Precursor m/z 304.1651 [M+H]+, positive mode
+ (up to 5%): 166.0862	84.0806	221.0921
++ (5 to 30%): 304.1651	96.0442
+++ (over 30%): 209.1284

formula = C16H21N3O3
diagnostic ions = 84.0806 = tetrahydropyridinium (piperidine type)
smiles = CN1CC(C(=O)N2CCC(Oc3ccccn3)CC2)CC1=O
instrument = Orbitrap ID-X
collision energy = NCE 20
